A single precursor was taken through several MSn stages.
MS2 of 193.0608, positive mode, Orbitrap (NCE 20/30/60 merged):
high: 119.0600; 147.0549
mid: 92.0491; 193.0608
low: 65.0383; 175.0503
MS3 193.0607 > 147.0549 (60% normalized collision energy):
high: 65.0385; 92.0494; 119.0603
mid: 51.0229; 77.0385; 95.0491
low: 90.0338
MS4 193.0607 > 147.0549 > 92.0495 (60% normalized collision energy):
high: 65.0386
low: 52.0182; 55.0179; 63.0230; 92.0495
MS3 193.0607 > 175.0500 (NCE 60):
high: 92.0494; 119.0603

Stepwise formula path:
C9H9N2O3+ -(CH2O2)-> C8H7N2O+ -(C2HNO)-> C6H6N+
C9H9N2O3+ -(H2O)-> C9H7N2O2+
{"adduct": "[M+H]+", "formula": "C9H8N2O3", "smiles": "O=C(O)Cn1c(=O)[nH]c2ccccc21"}
